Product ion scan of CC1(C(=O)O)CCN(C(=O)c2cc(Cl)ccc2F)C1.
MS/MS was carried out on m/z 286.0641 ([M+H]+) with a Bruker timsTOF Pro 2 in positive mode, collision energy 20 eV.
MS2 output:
ProductMz;Int.
84.082;2
156.986;100
240.060;87
286.065;59
CCS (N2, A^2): 160.0
